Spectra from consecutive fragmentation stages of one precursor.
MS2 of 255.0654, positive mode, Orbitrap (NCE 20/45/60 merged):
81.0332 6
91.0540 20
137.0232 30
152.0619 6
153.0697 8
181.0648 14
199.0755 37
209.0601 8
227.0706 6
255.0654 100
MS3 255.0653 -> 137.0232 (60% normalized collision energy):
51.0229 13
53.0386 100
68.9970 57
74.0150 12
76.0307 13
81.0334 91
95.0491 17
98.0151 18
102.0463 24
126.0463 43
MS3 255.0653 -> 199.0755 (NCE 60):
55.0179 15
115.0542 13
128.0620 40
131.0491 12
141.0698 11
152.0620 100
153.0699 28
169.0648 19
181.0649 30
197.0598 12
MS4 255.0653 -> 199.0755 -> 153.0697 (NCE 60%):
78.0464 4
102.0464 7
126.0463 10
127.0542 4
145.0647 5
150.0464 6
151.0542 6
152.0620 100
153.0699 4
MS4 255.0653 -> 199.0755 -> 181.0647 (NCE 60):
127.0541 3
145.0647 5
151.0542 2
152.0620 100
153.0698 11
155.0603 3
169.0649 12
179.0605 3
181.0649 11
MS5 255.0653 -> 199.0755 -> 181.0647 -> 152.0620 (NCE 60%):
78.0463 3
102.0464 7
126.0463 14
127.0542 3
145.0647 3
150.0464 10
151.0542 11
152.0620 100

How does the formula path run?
C15H11O4+ -(C8H6O)-> C7H5O3+
C15H11O4+ -(C2O2)-> C13H11O2+ -(CH2O2)-> C12H9+
C15H11O4+ -(C2O2)-> C13H11O2+ -(H2O)-> C13H9O+ -(CHO)-> C12H8+
Give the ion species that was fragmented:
[M+H]+
Molecular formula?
C15H10O4
NP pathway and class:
Shikimates and Phenylpropanoids; Flavonoids
Q: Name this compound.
Hispidol
Putative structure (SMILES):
O=C1C(=Cc2ccc(O)cc2)Oc2cc(O)ccc21
Which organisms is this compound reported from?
Retama raetam, Glycine max
